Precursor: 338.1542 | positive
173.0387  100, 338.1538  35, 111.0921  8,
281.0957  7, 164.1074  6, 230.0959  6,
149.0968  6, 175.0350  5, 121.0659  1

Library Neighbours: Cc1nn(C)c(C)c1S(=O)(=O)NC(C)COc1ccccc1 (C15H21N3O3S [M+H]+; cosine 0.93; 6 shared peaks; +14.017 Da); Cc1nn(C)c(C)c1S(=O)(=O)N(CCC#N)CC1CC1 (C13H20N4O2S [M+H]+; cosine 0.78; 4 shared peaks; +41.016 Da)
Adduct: [M+H]+
Candidate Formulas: C13H21F6NO2 (-2.1 ppm), C16H23N3O3S (+2.7 ppm), C13H25Cl2N5O (+9.8 ppm); 47 CHNOPSFCl formulas within 10 ppm
Formula: C16H23N3O3S
Precursor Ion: C16H24N3O3S+
Rdbe: 7
Smiles: Cn1nc(C)c(S(=O)(=O)NC(C)COc2ccc(C)cc2)c1C
Instrument: Bruker timsTOF Pro 2
Collision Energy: 20 eV
Ccs: 171.1
